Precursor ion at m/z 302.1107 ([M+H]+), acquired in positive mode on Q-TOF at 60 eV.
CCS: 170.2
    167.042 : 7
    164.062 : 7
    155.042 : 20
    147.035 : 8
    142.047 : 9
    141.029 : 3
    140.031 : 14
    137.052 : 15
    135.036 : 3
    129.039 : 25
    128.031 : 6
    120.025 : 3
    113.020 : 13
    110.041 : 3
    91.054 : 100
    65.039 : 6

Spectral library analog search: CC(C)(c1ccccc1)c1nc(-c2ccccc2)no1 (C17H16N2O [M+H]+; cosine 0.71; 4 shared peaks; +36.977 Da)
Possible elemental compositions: C16H13F2N3O (+2.5 ppm), C11H13F6N3 (+6.8 ppm), C15H15N3O4 (-9.4 ppm); 38 CHNOPSFCl formulas within 10 ppm
Which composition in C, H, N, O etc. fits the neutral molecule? C16H13F2N3O
Precursor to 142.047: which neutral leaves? C9H8N2O
Identify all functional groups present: aniline nitrogen, benzene ring, aryl fluoride
Inferred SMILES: Fc1ccc(NCc2noc(Cc3ccccc3)n2)cc1F
Q: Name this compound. N-[(5-benzyl-1,2,4-oxadiazol-3-yl)methyl]-3,4-difluoroaniline
